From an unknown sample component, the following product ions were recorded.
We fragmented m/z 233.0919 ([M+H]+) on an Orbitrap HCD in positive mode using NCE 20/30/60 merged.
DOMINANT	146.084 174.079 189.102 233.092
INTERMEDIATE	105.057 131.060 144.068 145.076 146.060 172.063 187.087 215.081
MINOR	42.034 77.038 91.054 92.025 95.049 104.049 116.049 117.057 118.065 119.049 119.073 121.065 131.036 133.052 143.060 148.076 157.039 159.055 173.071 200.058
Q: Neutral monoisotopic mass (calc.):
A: 232.0848
Q: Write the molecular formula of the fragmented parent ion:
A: C12H13N2O3+
Q: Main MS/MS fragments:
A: 215.081 C12H11N2O2+; 189.102 C11H13N2O+; 174.079 C10H10N2O+; 146.084 C9H10N2+; 145.076 C9H9N2+
Q: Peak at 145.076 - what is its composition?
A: C9H9N2+
Q: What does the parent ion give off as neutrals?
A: H2O (water) to 215.081; CO2 (carbon dioxide) to 189.102
Q: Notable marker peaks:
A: 77.038 = phenyl
Q: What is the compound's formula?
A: C12H12N2O3
Q: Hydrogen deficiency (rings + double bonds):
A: 8
Q: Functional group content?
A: carboxylic acid; methoxy; benzene ring; pyrazole
Q: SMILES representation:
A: COc1ccc(-n2nc(C(=O)O)cc2C)cc1
